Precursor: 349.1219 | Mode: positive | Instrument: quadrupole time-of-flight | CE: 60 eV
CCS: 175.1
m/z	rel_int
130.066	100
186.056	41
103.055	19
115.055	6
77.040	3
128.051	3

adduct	[M+H]+
neutral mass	348.1144
formula	C17H20N2O4S
smiles	Cc1c(C(=O)N2CCC(C)S(=O)(=O)CC2)c(O)nc2ccccc12
